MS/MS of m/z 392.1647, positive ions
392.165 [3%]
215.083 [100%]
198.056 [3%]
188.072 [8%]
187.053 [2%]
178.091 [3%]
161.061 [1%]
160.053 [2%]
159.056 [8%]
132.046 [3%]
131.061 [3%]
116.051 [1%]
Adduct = [M+H]+
Formula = C19H25N3O4S
Smiles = C1CN(Cc2c[nH]nc2-c2ccc3c(c2)OCCO3)CCC1S(=O)(=O)CC
Instrument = Bruker timsTOF Pro 2
Collision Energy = 20/40/60 eV combined
Ccs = 190.6
